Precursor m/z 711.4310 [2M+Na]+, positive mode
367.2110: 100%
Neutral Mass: 344.2212
Formula: C19H28N4O2
Precursor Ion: C38H56N8NaO4+
Fragments: 367.2110 C19H28N4NaO2+
Instrument: Bruker timsTOF Pro 2
Collision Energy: 40 eV
Ccs: 274.9
